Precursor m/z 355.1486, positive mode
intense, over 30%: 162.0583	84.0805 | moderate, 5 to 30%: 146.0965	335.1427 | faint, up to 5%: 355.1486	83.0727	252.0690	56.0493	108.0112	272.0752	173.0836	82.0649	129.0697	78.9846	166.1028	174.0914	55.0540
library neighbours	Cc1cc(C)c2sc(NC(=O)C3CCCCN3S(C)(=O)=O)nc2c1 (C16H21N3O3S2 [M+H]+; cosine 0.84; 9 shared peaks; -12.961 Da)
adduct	[M+H]+
formula	C17H23FN2O3S
precursor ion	C17H24FN2O3S+
diagnostic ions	84.0805 = tetrahydropyridinium (piperidine type)
smiles	CS(=O)(=O)N1CCCCC1C(=O)N1CCC(F)(c2ccccc2)C1
instrument	Orbitrap ID-X
collision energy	NCE 15/20/60 merged
